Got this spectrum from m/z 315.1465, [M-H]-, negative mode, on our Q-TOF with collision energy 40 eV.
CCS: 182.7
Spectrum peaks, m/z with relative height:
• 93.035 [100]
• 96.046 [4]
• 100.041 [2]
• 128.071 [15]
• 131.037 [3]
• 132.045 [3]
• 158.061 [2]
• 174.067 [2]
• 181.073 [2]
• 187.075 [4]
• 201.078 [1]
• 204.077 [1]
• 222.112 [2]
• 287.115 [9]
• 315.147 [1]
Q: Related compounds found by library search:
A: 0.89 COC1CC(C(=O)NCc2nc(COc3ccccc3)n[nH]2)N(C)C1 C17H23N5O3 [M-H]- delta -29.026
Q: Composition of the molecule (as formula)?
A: C16H20N4O3
Q: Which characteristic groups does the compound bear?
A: amide, methoxy, benzene ring
Q: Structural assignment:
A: COC1(C(=O)NCc2nc(COc3ccccc3)n[nH]2)CCC1
